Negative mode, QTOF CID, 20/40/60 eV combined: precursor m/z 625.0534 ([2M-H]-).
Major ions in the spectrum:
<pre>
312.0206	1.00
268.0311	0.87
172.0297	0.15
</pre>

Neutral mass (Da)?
313.0288
Which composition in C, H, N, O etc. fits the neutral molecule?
C12H12ClN3O3S
Degree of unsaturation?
8
